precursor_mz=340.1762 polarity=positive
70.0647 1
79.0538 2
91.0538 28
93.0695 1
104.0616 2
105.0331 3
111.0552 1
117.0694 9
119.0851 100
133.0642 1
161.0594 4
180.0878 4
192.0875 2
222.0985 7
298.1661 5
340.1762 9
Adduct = [M+H]+
Formula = C18H21N5O2
Precursor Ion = C18H22N5O2+
Fragments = 119.0851 C9H11+; 117.0694 C9H9+; 91.0538 C7H7+
Diagnostic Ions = 91.0538 = benzyl/tropylium
Name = N-{5,6-DIMETHYL-7-OXO-4H,7H-[1,2,4]TRIAZOLO[1,5-A]PYRIMIDIN-2-YL}-N-[(4-ETHYLPHENYL)METHYL]ACETAMIDE
Smiles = CCc1ccc(CN(C(C)=O)c2nc3nc(C)c(C)c(=O)n3[nH]2)cc1
Instrument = Orbitrap ID-X
Collision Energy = NCE 20/30/60 merged
